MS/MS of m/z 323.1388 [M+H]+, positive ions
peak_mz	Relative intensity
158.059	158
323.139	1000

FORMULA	C19H18N2O3
GROUPS	amide, methoxy, benzene ring, pyridine, furan
SMILES	COc1ccccc1CC(=O)NCc1ccc(-c2ccco2)nc1
INSTRUMENT	Orbitrap ID-X
COLLISION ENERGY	NCE 20%
